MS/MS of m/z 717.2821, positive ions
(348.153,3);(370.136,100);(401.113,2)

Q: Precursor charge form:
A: [2M+Na]+
Q: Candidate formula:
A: C15H20F3N3O3
Q: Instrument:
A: Bruker timsTOF Pro 2
Q: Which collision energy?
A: stepped 20/40/60 eV
Q: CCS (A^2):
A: 256.4
